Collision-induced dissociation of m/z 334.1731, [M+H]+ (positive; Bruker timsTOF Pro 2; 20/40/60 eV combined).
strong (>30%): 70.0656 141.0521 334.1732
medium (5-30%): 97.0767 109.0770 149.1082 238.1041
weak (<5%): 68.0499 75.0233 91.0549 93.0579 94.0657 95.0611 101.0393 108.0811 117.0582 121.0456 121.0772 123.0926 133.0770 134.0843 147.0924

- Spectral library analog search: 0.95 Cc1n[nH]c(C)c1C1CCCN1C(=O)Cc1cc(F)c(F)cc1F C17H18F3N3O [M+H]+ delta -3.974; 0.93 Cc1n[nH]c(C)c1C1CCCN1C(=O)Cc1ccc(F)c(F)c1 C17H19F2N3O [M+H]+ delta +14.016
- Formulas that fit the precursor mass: C18H21F2N3O (+1.7 ppm), C21H20FN3 (+5.1 ppm), C12H23F4N3O3 (-5.2 ppm); 33 CHNOPSFCl formulas within 10 ppm
- Which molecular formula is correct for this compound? C18H21F2N3O
- Please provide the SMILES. Cc1cc(F)c(CC(=O)N2CCCC2c2c(C)n[nH]c2C)cc1F
